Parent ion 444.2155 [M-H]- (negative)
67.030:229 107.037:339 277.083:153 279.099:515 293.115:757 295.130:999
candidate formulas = C24H27N7O2 (+0.3 ppm), C29H32FNS (-2.6 ppm), C20H35ClF3NO4 (+4.7 ppm); 60 CHNOPSFCl formulas within 5 ppm
formula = C24H27N7O2
fragments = 295.130 C15H15N6O-, 293.115 C15H13N6O-, 279.099 C14H11N6O-
groups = methoxy, aniline nitrogen, benzene ring, piperazine, pyrazole, pyrimidine
smiles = COc1cccc(Nc2nc(N3CCN(c4ccccc4OC)CC3)nc3c2cnn3C)c1
instrument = Orbitrap ID-X
collision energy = 60% (normalized)
